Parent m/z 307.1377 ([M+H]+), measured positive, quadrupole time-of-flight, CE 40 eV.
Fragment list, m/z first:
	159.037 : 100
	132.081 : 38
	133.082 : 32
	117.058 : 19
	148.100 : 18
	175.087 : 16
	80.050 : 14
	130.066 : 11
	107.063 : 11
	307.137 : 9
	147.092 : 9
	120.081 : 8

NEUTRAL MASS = 306.1292
CANDIDATE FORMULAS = C13H21F2N2O2P (-1.5 ppm), C15H19FN4S (-3.3 ppm), C15H16F2N4O (+3.9 ppm), C10H16F6N4 (+8.2 ppm); 33 CHNOPSFCl formulas within 10 ppm
FORMULA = C15H16F2N4O
FRAGMENTS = 175.087 C10H11N2O+; 159.037 C6H5F2N2O+; 148.100 C9H12N2+; 132.081 C9H10N+
GROUPS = amide; pyridine; pyrazole
NAME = N-[cyclopropyl(pyridin-4-yl)methyl]-5-(difluoromethyl)-1-methyl-1H-pyrazole-3-carboxamide
SMILES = C1CC1C(NC(=O)c1cc(C(F)F)n(C)n1)c1ccncc1
